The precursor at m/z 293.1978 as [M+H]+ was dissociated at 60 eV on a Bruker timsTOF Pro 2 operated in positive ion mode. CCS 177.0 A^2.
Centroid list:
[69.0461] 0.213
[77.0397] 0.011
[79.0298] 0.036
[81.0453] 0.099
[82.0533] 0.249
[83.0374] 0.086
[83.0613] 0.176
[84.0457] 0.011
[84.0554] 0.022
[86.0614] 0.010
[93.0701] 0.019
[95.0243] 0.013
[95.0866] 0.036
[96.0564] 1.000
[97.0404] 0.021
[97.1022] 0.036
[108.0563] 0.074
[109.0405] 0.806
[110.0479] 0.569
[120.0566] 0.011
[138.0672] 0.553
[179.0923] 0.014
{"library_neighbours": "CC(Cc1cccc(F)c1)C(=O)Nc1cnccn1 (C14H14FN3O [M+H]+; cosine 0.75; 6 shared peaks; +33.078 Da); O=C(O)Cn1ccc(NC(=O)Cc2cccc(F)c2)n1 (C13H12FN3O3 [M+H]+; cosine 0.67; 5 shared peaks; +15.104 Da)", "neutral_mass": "292.1899", "candidate_formulas": "C12H25FN4O3 (-1.9 ppm), C15H24N4O2 (+2.0 ppm), C15H32OS2 (+3.6 ppm), C12H28N4O2S (-9.5 ppm); 10 CHNOPSFCl formulas within 10 ppm", "formula": "C15H24N4O2", "precursor_ion": "C15H25N4O2+", "fragments": "110.0479 C5H6N2O+; 109.0405 C5H5N2O+; 96.0564 C4H6N3+", "smiles": "CC(=O)Nc1cnn(CC(=O)N(C)CC2CCCCC2)c1", "name": "N-(cyclohexylmethyl)-2-(4-acetamido-1H-pyrazol-1-yl)-N-methylacetamide"}
